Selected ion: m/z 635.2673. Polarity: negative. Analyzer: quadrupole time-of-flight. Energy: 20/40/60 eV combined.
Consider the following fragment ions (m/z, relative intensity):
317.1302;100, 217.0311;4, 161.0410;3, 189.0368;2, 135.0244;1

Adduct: [2M-H]-. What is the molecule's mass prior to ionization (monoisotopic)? 318.1380. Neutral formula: C17H19FN2O3. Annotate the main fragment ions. 317.1302 C17H18FN2O3-; 217.0311 C12H6FO3-; 161.0410 C10H6FO-. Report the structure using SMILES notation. NC1CCCN(C(=O)c2ccc(COc3ccc(F)cc3)o2)C1.
